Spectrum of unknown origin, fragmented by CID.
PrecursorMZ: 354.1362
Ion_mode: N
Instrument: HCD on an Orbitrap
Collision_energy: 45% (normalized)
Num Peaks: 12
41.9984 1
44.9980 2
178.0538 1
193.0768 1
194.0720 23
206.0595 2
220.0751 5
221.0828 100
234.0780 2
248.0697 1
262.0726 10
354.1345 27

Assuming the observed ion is [M-H]-, M is 354.1362 + 1.0073 = 355.1435 Da.
Formula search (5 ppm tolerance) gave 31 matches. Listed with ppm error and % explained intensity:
C21H17N5O +0.5 ppm, 99%
C18H18FN5O2 -2.7 ppm, 100%
C11H23FN5O5P +3.9 ppm, 99%
Coverage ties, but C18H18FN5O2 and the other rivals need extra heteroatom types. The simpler C21H17N5O is right (+0.5 ppm; RDBE 16).
Given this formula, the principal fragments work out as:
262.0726 C14H8N5O-, loss of toluene (C7H8)
221.0828 C13H9N4-, loss of C8H7NO
220.0751 C13H8N4-, loss of C8H8NO
194.0720 C12H8N3-, loss of C9H8N2O
Putative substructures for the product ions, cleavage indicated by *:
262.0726 *N1Cc2cc3c(-c4ccncc4)n[nH]c3cc2NC1=O
221.0828 *Cc1cc2c(-c3ccncc3)n[nH]c2cc1N*
220.0751 *Cc1cc2c(-c3ccncc3)n[nH]c2cc1N*
194.0720 *c1cc2[nH]nc(-c3ccncc3)c2cc1*
Record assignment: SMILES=O=C1Nc2cc3[nH]nc(-c4ccncc4)c3cc2CN1Cc1ccccc1; formula=C21H17N5O
Closely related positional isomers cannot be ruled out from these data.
